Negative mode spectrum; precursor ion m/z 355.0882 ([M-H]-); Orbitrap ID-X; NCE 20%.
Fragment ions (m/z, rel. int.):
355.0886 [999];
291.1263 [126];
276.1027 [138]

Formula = C17H16N4O3S
Precursor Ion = C17H15N4O3S-
Smiles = CS(=O)(=O)Cc1ccc(C(=O)Nc2cccc(-c3ncn[nH]3)c2)cc1
